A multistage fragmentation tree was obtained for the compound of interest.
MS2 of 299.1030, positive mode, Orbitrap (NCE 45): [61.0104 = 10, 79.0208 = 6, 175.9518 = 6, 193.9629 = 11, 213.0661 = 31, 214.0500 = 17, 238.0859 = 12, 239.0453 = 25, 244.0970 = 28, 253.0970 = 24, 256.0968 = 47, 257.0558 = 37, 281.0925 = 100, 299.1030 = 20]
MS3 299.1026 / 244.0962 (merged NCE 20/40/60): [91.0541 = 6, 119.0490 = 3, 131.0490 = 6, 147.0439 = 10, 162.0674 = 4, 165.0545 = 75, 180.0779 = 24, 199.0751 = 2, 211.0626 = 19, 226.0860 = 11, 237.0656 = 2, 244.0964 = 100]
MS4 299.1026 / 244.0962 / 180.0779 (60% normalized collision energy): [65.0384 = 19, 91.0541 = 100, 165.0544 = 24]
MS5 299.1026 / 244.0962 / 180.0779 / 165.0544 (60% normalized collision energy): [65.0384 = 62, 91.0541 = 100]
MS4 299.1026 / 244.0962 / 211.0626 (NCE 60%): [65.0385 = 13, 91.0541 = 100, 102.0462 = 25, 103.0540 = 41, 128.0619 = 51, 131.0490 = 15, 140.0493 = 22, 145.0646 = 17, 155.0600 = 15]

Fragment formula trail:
C16H15N2O4+, minus C2HNO gives C14H14NO3+, minus CH5O gives C13H9NO2+
{"adduct": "[M+H]+", "formula": "C16H14N2O4", "class": "Organoheterocyclic compounds > Benzopyrans > 1-benzopyrans", "name": "amlexanox", "smiles": "CC(C)c1ccc2oc3nc(N)c(C(=O)O)cc3c(=O)c2c1"}
